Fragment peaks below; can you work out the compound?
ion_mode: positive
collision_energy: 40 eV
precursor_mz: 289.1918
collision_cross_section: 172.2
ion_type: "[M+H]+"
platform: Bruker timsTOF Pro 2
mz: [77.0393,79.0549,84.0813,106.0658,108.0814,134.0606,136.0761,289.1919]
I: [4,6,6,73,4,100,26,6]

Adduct [M+H]+ -> M = 289.1918 - 1.0073 = 288.1845 Da
Against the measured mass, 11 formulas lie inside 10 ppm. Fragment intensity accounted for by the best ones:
C17H24N2O2 +2.6 ppm, 100%
C12H25ClN6 +5.6 ppm, 65%
C10H21FN8O +7.9 ppm, 54%
C17H24N2O2 is favoured by the fragmentation data (+2.6 ppm; RDBE 7).
Here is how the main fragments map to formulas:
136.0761 C8H10NO+, loss of C9H15NO
134.0606 C8H8NO+, loss of C9H17NO
106.0658 C7H8N+, loss of C10H17NO2
84.0813 C5H10N+, loss of C12H15NO2; tetrahydropyridinium (piperidine type)
79.0549 C6H7+, loss of C11H18N2O2
Substructures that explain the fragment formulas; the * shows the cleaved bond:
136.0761 *C(=O)c1ccc(C)nc1C
134.0606 *C(=O)c1ccc(C)nc1C
106.0658 *c1ccc(C)nc1C
84.0813 *C1CCCN(*)C1
The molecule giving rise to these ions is Cc1ccc(C(=O)N2CCCC(OCC3CC3)C2)c(C)n1 (C17H24N2O2).
Spatial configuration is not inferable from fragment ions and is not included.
